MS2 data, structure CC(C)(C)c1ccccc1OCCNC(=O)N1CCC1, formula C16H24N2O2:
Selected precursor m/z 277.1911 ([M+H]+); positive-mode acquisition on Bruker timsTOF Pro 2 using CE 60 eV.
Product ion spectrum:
big peaks: 99.0564
mid-size peaks: 84.0456, 127.0875
Collision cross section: 170.5
